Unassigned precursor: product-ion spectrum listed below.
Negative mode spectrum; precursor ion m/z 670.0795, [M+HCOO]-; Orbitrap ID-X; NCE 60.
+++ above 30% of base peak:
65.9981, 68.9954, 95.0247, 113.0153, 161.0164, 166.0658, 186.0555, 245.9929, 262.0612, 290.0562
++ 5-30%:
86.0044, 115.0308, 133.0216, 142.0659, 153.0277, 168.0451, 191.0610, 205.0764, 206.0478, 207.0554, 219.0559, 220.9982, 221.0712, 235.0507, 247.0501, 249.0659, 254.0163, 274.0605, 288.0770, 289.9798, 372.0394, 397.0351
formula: C26H17ClF9N3O3
class: Benzenoids > Naphthalenes > Naphthalenecarboxylic acids and derivatives
name: Afoxolaner
smiles: c1c(Cl)cc(C(F)(F)F)cc1C1(C(F)(F)F)CC(c2ccc(C(=O)NCC(=O)NCC(F)(F)F)c3ccccc23)=NO1
